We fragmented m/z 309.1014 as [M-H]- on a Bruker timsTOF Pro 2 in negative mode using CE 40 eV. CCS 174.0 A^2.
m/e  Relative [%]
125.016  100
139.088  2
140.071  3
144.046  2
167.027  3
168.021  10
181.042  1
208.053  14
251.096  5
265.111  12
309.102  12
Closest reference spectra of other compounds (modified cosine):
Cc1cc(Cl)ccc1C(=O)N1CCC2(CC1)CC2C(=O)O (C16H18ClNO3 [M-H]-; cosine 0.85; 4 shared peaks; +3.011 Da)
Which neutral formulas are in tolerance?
C15H19ClN2O3 (+0.8 ppm), C7H17F3N4O6 (-4.3 ppm), C11H12F2N8O (-5.0 ppm), C13H16ClFN6 (-7.2 ppm), C13H18ClF3N2O (+8.7 ppm); 44 CHNOPSFCl formulas within 10 ppm
Which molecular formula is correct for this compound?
C15H19ClN2O3
Peak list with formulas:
265.111 C14H18ClN2O-; 251.096 C13H16ClN2O-; 208.053 C11H11ClNO-; 168.021 C8H7ClNO-; 125.016 C7H6Cl-
Losses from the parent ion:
CO2 (carbon dioxide) to 265.111
Output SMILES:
Cc1cc(C(=O)NC2CCN(CC(=O)O)CC2)ccc1Cl
